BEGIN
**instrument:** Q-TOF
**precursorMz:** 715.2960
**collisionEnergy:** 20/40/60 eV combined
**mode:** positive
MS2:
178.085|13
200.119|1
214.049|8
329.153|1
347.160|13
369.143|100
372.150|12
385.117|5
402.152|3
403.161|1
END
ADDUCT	[2M+Na]+
FORMULA	C18H22N2O5
FRAGMENTS	369.143 C18H22N2NaO5+, 214.049 C12H8NO3+, 178.085 C8H13NNaO2+
SMILES	CC(Oc1ccccc1C#N)C(=O)N(CCC(=O)O)CC1CCCO1
